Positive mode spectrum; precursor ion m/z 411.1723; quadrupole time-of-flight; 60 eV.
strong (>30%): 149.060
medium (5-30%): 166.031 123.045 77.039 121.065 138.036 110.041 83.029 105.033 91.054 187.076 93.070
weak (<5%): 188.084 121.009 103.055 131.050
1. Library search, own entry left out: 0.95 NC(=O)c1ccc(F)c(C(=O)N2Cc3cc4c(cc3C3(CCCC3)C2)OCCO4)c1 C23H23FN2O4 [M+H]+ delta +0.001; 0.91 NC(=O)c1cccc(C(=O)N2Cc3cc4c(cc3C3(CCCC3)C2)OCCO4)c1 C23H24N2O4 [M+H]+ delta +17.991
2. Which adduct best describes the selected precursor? [M+H]+
3. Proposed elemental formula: C23H23FN2O4
4. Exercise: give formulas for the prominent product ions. 166.031 C8H5FNO2+, 138.036 C7H5FNO+, 121.065 C8H9O+, 110.041 C6H5FN+, 77.039 C6H5+
5. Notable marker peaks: 105.033 = benzoyl; 91.054 = benzyl/tropylium; 77.039 = phenyl
6. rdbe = 13
7. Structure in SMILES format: NC(=O)c1cc(F)cc(C(=O)N2Cc3cc4c(cc3C3(CCCC3)C2)OCCO4)c1
